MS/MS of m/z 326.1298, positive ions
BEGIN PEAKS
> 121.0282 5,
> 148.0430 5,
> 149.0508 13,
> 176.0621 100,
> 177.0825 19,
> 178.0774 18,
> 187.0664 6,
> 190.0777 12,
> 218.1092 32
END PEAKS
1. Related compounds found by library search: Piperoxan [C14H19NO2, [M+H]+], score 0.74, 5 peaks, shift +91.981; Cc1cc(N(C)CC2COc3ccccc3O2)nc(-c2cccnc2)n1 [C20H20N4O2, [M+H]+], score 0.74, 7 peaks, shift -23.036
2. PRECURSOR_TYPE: [M+H]+
3. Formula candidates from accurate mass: C11H24N3O4PS (0.0 ppm), C18H16FN3O2 (-0.4 ppm), C9H18F2N7O2P (-0.7 ppm), C11H16FN9S (-2.5 ppm); 24 CHNOPSFCl formulas within 5 ppm
4. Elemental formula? C18H16FN3O2
5. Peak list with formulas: 218.1092 C12H13FN3+, 190.0777 C10H9FN3+, 178.0774 C9H9FN3+, 176.0621 C9H7FN3+, 149.0508 C8H6FN2+
6. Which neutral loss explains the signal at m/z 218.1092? C6H4O2
7. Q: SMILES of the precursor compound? CN(CC1COc2ccccc2O1)c1ncnc2ccc(F)cc12
8. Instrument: Orbitrap ID-X
9. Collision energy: NCE 60%
